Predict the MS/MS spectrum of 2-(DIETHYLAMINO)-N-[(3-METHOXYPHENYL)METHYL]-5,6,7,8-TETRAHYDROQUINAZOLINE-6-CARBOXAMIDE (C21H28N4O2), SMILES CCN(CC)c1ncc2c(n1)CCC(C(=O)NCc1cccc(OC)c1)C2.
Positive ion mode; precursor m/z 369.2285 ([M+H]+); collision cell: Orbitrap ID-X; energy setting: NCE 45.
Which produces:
30-100%	121.065 [C8H9O+] 176.118 [C10H14N3+] 204.149 [C12H18N3+] 369.228 [C21H29N4O2+]
5-30%	204.113 [C11H14N3O+] 232.144 [C13H18N3O+] 247.155 [C13H19N4O+] 341.197 [C19H25N4O2+]
0-5%	91.054 [C7H7+] 148.087 [C8H10N3+] 190.134 [C11H16N3+] 219.124 [C11H15N4O+]
